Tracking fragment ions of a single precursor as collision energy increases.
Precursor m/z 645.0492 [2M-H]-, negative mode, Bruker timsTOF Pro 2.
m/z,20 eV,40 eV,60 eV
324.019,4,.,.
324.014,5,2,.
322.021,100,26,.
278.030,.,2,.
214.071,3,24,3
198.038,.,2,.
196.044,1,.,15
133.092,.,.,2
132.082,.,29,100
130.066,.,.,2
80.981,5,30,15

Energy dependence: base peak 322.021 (C14H12NO4S2-) at low CE -> 132.082 (C9H10N-) at high CE.
{"fragments": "322.021 C14H12NO4S2-; 196.044 C9H10NO2S-; 132.082 C9H10N-; 80.981 C4HS-", "formula": "C14H13NO4S2", "smiles": "CC1CN(S(=O)(=O)c2cc(C(=O)O)cs2)c2ccccc21"}
